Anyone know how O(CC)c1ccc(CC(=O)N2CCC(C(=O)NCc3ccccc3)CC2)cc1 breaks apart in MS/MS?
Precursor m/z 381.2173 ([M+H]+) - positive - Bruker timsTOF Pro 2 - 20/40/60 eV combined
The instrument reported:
77.0387 : 7%, 84.0808 : 23%, 91.0543 : 16%, 94.0651 : 5%, 107.0493 : 74%, 112.0760 : 82%, 135.0809 : 26%, 219.1497 : 24%, 381.2175 : 100%
